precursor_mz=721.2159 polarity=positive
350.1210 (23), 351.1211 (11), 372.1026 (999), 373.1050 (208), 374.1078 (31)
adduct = [2M+Na]+
formula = C18H17F2NO4
instrument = Bruker timsTOF Pro 2
collision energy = 20 eV
ccs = 257.6
